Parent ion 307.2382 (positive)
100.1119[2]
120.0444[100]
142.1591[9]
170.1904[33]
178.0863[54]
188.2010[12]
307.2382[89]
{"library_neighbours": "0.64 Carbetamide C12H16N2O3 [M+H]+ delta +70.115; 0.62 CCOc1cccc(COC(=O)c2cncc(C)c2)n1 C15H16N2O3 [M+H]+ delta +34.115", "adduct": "[M+H]+", "neutral_mass": "306.2307", "candidate_formulas": "C18H30N2O2 (+0.6 ppm), C15H31FN2O3 (-3.1 ppm), C13H31ClN6 (+3.4 ppm), C16H35O3P (-4.8 ppm); 5 CHNOPSFCl formulas within 5 ppm", "formula": "C18H30N2O2", "fragments": "188.2010 C11H26NO+, 178.0863 C10H12NO2+, 170.1904 C11H24N+, 142.1591 C9H20N+, 120.0444 C7H6NO+", "groups": "ester, tertiary amine, aniline nitrogen, benzene ring", "smiles": "CCCCN(CCCC)CCCOC(=O)c1ccc(N)cc1", "name": "butacaine", "instrument": "Orbitrap ID-X", "collision_energy": "NCE 20"}
